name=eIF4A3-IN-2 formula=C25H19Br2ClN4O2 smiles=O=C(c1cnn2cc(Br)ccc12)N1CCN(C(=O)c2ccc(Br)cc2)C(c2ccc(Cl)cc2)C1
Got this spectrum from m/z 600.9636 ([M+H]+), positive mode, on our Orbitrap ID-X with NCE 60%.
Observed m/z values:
116.0367 4 C7H4N2+
172.9598 2
182.9442 19 C7H4BrO+
194.9554 9 C7H4BrN2+
212.9663 4
222.9507 100 C8H4BrN2O+
225.9863 3 C9H9BrNO+
